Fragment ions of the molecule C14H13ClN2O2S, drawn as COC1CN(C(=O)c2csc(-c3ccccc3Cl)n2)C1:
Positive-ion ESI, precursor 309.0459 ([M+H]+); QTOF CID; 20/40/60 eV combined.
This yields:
mz,intensity,formula
150.011,11,
159.014,7,C9H5NS+
162.011,3,
166.972,2,
193.983,33,C9H5ClNS+
221.978,100,C10H5ClNOS+
239.989,6,
254.004,2,
309.046,57,C14H14ClN2O2S+
